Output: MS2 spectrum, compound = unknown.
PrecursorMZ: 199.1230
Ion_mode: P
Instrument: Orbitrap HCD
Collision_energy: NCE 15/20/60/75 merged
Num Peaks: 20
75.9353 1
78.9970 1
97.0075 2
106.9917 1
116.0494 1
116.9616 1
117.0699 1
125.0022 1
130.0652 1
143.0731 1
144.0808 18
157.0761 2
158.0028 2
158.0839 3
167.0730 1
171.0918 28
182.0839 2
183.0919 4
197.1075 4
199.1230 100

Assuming [M+H]+, subtracting the adduct gives 199.1230 - 1.0073 = 198.1157 Da for the neutral.
Single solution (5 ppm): C13H14N2, +0.1 ppm, RDBE 8.
Product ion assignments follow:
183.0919 C12H11N2+, loss of CH4
171.0918 C11H11N2+, loss of ethylene (C2H4)
Matched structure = Tacrine, C13H14N2, Nc1c2c(nc3ccccc13)CCCC2
Compound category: Organoheterocyclic compounds > Quinolines and derivatives > Benzoquinolines
